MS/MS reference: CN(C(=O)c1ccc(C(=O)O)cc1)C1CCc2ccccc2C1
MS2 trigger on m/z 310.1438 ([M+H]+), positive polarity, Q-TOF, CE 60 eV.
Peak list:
- low abundance: 65.038 77.038 103.056 149.023
- less abundant: 115.055 116.063 121.028 128.063 129.070 131.086
- abundant: 91.055
Ion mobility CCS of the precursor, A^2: 176.9
